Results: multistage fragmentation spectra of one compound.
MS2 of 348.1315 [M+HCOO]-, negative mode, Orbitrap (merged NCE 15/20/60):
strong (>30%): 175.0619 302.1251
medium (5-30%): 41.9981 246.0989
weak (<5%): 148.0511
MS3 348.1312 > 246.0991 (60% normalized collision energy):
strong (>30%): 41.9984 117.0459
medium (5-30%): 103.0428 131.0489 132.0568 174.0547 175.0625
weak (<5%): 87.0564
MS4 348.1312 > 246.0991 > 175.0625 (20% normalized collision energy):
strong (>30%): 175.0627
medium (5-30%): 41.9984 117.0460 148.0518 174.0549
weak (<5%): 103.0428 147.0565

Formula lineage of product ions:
C15H18N5O5- -(C4H6O3)-> C11H12N5O2- -(C3H5NO)-> C8H7N4O-
FORMULA: C14H17N5O3
SMILES: CCC(=O)NC(C)C(=O)Nc1cccc(-c2n[nH]c(=O)[nH]2)c1
NAME: N-[3-(5-oxo-4,5-dihydro-1H-1,2,4-triazol-3-yl)phenyl]-2-propanamidopropanamide
